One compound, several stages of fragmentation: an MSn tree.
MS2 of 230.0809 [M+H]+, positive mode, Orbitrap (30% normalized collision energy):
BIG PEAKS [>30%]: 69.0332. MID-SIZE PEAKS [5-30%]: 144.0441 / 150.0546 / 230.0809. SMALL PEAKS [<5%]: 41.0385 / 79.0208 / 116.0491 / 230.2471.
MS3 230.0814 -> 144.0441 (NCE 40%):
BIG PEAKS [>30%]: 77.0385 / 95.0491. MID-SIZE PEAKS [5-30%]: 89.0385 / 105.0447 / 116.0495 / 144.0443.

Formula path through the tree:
C13H12NO3+ -(C4H6O2)-> C9H6NO+
- Elemental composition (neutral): C13H11NO3
- Molecular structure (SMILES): c1(-c2ccccc2)noc(C2CC2)c1C(=O)O
